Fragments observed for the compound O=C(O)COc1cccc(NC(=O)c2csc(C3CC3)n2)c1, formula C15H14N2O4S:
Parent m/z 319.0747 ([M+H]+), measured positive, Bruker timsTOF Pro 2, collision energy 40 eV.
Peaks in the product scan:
BIG PEAKS: 152.017. MID-SIZE PEAKS: 97.011 124.022. SMALL PEAKS: 80.050 92.050 170.027 301.065.
Collision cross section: 170.2
